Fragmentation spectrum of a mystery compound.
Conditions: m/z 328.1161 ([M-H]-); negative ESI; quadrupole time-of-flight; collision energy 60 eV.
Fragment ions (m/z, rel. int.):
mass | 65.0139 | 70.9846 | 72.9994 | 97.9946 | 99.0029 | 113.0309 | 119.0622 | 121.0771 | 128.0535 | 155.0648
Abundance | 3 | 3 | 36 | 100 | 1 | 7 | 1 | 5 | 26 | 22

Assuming [M-H]-, subtracting the adduct gives 328.1161 + 1.0073 = 329.1234 Da for the neutral.
formula_candidates=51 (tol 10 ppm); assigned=C14H23N3O2S2; error=+0.6 ppm; rdbe=5
Annotated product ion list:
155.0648 C7H11N2S-, loss of C7H11NO2S
128.0535 C6H10NS-, loss of C8H12N2O2S
121.0771 C7H9N2-, loss of C7H13NO2S2
113.0309 C5H7NS-, loss of C9H15N2O2S
97.9946 C3H2N2S-, loss of C11H20NO2S
72.9994 C2H3NS-, loss of C12H19N2O2S
Portions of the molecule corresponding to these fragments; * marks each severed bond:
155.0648 *Nc1ncc(CC(C)C)s1
97.9946 *Nc1ncc(*)s1
Pretty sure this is 2,2-dimethyl-N-[5-(2-methylpropyl)-1,3-thiazol-2-yl]-1-oxo-1lambda4-thiomorpholine-4-carboxamide, C14H23N3O2S2, SMILES CC(C)Cc1cnc(NC(=O)N2CCS(=O)C(C)(C)C2)s1.
